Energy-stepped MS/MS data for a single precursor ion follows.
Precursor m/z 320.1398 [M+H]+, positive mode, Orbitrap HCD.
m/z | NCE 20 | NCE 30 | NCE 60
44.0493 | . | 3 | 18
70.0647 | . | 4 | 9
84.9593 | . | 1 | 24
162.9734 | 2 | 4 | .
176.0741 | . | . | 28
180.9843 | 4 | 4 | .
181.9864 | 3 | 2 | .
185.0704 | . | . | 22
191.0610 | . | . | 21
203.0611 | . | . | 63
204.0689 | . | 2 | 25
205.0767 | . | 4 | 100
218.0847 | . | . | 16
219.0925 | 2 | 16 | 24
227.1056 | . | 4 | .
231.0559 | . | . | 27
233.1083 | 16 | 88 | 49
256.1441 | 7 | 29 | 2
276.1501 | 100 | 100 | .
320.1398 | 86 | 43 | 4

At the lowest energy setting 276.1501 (C15H19FN3O+) is the base peak; at the highest, 205.0767 (C11H10FN2O+) is.
Question: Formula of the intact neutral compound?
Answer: C16H18FN3O3
Question: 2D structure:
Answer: CCn1cc(C(=O)O)c(=O)c2cc(F)c(N3CCNCC3)cc21
Question: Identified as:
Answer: norfloxacin
